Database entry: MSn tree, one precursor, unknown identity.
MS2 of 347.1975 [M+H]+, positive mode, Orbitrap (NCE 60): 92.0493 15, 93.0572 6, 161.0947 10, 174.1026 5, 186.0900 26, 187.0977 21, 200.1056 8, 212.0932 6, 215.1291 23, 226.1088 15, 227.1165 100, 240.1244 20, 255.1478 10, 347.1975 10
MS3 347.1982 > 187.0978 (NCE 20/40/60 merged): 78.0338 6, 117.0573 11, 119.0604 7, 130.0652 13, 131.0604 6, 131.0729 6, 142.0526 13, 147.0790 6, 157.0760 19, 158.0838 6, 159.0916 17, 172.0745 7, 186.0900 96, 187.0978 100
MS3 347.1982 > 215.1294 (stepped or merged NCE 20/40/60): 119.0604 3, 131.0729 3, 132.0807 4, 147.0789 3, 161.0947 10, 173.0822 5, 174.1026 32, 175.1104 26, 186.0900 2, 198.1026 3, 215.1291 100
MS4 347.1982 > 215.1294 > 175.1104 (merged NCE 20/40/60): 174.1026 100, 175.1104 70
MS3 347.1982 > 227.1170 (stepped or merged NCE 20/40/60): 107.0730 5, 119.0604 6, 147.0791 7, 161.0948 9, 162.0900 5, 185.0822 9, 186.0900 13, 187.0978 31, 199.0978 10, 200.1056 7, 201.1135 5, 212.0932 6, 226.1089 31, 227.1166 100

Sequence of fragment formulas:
C20H23N6+ -(C8H10N)-> C12H13N5+
{"formula": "C20H22N6", "smiles": "CCCc1cc(NCc2cccnc2)n2nc3nc(C)cc(C)c3c2n1"}
